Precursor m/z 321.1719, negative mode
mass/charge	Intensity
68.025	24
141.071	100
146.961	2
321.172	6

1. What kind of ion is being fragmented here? [M-H]-
2. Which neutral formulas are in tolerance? C19H22N4O (-0.6 ppm), C19H30S2 (+0.9 ppm), C16H31FOS2 (-2.7 ppm), C16H23FN4O2 (-4.1 ppm); 13 CHNOPSFCl formulas within 5 ppm
3. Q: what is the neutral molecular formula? C19H22N4O
4. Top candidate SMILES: CC(C)C(Cn1ccnn1)NC(=O)Cc1cccc2ccccc12
5. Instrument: Orbitrap ID-X, MSn scans merged into one pseudo-MS2
6. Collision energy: NCE 20/30/40/60 merged
